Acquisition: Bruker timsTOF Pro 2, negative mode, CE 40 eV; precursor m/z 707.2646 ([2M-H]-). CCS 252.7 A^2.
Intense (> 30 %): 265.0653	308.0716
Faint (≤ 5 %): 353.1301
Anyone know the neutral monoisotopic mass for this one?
354.1362
What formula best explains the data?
C15H22N4O4S
Key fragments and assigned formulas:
265.0653 C12H13N2O3S-
Identify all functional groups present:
amide; sulfonamide; urea; benzene ring
Structure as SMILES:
C(CNC(=O)N(C)C)NC(=O)c1cccc(S(=O)(=O)NCC=C)c1
Proposed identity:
N-{2-[(dimethylcarbamoyl)amino]ethyl}-3-[(prop-2-en-1-yl)sulfamoyl]benzamide
